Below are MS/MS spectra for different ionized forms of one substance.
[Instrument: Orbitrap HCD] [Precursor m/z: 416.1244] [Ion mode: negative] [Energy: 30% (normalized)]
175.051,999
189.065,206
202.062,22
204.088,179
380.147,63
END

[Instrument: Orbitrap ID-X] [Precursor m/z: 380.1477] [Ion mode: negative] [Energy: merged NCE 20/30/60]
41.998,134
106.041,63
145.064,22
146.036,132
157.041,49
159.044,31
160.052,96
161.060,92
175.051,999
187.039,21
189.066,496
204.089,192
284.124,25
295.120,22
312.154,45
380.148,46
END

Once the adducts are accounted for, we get 381.1550 from 416.1244 as [M+Cl]-, 381.1550 from 380.1477 as [M-H]-.
{"formula": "C18H19N7O3", "fragments": "from the [M-H]- precursor, 204.089 C9H10N5O-, 189.066 C8H7N5O-, 175.051 C9H7N2O2-, 160.052 C8H6N3O-, 41.998 CNO-", "smiles": "COc1ccc(NC(=O)NCc2cccc(C(N)=O)c2)cc1-n1nnnc1C"}
